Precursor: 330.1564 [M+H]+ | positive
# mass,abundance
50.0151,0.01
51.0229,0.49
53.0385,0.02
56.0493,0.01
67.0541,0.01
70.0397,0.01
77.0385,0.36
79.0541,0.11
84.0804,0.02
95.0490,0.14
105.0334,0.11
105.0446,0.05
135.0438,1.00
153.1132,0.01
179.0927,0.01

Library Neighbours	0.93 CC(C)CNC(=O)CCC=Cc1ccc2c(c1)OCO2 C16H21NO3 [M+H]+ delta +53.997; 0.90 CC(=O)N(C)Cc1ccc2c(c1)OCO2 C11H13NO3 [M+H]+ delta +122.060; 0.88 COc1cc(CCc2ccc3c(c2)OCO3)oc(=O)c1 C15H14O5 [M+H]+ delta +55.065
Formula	C16H19N5O3
Diagnostic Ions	135.0438 = methylenedioxybenzyl or methoxybenzoyl; 84.0804 = tetrahydropyridinium (piperidine type); 77.0385 = phenyl
Rdbe	10
Smiles	O=C(NCc1ccc2c(c1)OCO2)N1CCC(n2nccn2)CC1
Instrument	Orbitrap ID-X, MSn scans merged into one pseudo-MS2
Collision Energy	merged NCE 15/20/40/60
